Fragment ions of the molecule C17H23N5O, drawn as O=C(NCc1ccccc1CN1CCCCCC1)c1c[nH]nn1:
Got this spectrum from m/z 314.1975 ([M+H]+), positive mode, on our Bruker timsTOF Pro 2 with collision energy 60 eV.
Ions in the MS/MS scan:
peak, m/e, Abundance (%), annotation
1, 91.054, 33, C7H7+
2, 93.070, 26, C7H9+
3, 96.019, 100, C3H2N3O+
4, 105.070, 20, C8H9+
5, 115.054, 13, C9H7+
6, 117.057, 22, C8H7N+
7, 118.066, 47, C8H8N+
8, 120.081, 35, C8H10N+
Ion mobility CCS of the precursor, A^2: 174.3
